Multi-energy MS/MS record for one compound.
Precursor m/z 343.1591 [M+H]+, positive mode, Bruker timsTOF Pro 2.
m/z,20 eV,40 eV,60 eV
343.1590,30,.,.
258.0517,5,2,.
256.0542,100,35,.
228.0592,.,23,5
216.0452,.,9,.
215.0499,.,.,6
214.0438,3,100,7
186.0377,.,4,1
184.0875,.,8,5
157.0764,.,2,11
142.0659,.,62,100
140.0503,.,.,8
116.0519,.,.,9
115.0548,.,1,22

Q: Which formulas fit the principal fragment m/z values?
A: 256.0542 C13H10N3OS+; 228.0592 C12H10N3S+; 214.0438 C11H8N3S+
Q: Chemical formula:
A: C18H22N4OS
Q: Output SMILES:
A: CCC(CC)NC(=O)CSc1nnc2cc(C)c3ccccc3n12
